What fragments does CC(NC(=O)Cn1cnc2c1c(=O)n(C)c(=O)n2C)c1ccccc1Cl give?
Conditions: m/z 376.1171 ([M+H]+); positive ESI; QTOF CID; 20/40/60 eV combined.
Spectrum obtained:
mz[77.0391]=8.2(C6H5+) mz[103.0548]=46.7(C8H7+) mz[124.0511]=3.8 mz[125.0164]=2.7(C7H6Cl+) mz[139.0318]=100.0(C8H8Cl+) mz[181.0728]=14.8(C7H9N4O2+) mz[193.0730]=20.3 mz[221.0678]=9.0(C9H9N4O3+) mz[238.0938]=48.3(C9H12N5O3+) mz[376.1176]=73.1(C17H19ClN5O3+)
CCS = 186.2
